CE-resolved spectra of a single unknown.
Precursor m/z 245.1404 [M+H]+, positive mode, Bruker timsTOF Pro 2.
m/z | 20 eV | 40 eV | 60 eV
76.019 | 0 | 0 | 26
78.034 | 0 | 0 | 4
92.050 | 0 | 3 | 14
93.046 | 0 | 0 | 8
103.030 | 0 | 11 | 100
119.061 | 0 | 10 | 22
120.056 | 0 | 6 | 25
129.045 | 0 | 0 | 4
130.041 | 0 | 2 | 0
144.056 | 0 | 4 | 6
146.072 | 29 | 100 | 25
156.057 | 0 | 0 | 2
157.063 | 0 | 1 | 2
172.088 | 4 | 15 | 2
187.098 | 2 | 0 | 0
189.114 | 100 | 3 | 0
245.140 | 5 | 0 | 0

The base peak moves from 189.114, C10H13N4+, at the lowest energy to 103.030, C6H3N2+, at the highest.
Question: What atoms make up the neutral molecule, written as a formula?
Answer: C13H16N4O
Question: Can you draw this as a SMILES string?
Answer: CCC(=O)N1CCN(c2cccc(C#N)n2)CC1
Question: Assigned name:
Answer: 6-(4-propanoylpiperazin-1-yl)pyridine-2-carbonitrile
